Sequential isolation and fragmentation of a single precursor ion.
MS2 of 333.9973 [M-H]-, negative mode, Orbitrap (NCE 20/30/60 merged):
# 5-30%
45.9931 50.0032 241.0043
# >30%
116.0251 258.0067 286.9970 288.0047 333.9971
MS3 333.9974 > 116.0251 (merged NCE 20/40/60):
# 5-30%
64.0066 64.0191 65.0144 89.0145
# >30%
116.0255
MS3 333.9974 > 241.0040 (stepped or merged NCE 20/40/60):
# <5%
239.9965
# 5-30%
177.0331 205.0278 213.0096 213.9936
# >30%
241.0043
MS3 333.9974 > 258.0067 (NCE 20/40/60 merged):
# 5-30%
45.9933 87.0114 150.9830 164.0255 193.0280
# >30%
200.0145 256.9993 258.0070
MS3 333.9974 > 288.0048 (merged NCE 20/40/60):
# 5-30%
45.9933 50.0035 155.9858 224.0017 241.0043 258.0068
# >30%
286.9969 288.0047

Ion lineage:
C12H5ClN5O5- -(C6H3ClN2O5)-> C6H2N3-
C12H5ClN5O5- -(HN2O4)-> C12H4ClN3O-
C12H5ClN5O5- -(N2O3)-> C12H5ClN3O2-
C12H5ClN5O5- -(NO2)-> C12H5ClN4O3-
formula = C12H6ClN5O5
smiles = O=[N+]([O-])c1cc(Nc2ccc3nonc3c2[N+](=O)[O-])ccc1Cl
name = HIF-2alpha-IN-3
